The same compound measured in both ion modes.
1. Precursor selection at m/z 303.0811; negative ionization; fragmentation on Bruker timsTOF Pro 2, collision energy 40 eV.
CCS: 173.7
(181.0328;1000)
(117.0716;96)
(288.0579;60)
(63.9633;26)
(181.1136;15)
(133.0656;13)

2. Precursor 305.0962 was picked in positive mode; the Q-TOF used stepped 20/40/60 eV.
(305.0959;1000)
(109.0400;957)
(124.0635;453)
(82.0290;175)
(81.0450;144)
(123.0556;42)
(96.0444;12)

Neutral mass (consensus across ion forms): 304.0884 from 303.0811 as [M-H]-; 304.0889 from 305.0962 as [M+H]+
FORMULA	C15H16N2O3S
FRAGMENTS	from the [M-H]- precursor, 288.0579 C14H12N2O3S-, 181.0328 C9H9O2S-, 117.0716 C9H9-
SMILES	COc1ccc(NS(=O)(=O)c2ccc3c(c2)CCC3)cn1
NAME	N-(6-methoxypyridin-3-yl)-2,3-dihydro-1H-indene-5-sulfonamide
